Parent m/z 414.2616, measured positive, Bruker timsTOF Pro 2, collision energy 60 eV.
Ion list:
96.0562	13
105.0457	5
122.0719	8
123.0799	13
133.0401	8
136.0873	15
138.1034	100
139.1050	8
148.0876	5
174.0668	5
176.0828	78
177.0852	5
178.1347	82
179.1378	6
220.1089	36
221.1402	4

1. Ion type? [M+H]+
2. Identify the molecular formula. C21H31N7O2
3. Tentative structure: CCC(NC(=O)Nc1ccc(N2CCOCC2)nc1C)c1nnc2n1CCCCC2
4. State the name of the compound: 1-[2-methyl-6-(morpholin-4-yl)pyridin-3-yl]-3-(1-{5H,6H,7H,8H,9H-[1,2,4]triazolo[4,3-a]azepin-3-yl}propyl)urea
